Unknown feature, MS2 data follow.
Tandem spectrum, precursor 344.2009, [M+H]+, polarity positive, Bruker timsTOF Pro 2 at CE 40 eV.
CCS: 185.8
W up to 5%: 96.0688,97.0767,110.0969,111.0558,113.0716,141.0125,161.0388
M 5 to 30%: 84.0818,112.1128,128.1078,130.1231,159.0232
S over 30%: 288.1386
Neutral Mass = 343.1930
Precursor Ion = C16H30N3O3S+
Fragments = 288.1386 C12H22N3O3S+; 130.1231 C7H16NO+; 128.1078 C7H14NO+; 112.1128 C7H14N+; 84.0818 C5H10N+
Neutral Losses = C4H8 (butene) to 288.1386
Formula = C16H29N3O3S
Rdbe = 4
Groups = sulfonamide, morpholine, pyrazole
Smiles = Cc1nn(C(C)(C)C)c(C)c1S(=O)(=O)N1CC(C)OC(C)(C)C1
Name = 4-[(1-tert-butyl-3,5-dimethyl-1H-pyrazol-4-yl)sulfonyl]-2,2,6-trimethylmorpholine
